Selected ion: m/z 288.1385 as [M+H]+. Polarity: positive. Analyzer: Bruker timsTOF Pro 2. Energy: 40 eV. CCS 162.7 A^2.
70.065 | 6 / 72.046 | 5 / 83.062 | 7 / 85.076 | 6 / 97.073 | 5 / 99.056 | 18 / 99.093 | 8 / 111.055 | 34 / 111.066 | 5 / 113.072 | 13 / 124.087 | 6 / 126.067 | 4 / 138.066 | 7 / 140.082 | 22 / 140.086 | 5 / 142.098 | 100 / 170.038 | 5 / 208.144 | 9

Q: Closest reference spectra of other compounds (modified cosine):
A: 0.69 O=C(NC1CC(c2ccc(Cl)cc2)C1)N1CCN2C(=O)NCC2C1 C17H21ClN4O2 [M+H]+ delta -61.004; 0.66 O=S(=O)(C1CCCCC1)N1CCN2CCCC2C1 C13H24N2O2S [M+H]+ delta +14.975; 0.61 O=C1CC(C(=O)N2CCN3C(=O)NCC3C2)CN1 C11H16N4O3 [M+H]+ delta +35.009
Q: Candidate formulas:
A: C12H18F5NO (+1.3 ppm), C12H21N3O3S (+3.0 ppm), C17H18FNO2 (-3.3 ppm), C13H22NO4P (+9.0 ppm); 26 CHNOPSFCl formulas within 10 ppm
Q: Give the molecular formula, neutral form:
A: C12H21N3O3S
Q: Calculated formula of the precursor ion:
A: C12H22N3O3S+
Q: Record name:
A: 7-[(3-methylcyclobutyl)methanesulfonyl]-octahydroimidazo[1,5-a]pyrazin-3-one
Q: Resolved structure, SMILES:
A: CC1CC(CS(=O)(=O)N2CCN3C(=O)NCC3C2)C1
